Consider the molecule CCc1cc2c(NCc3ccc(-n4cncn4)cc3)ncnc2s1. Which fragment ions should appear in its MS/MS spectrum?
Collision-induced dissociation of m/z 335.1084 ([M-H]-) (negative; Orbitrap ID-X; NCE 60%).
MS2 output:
68.0248, 100; 117.0453, 95; 135.0016, 21; 136.0220, 30; 144.0561, 72; 150.0250, 36; 162.0124, 21; 176.0281, 27
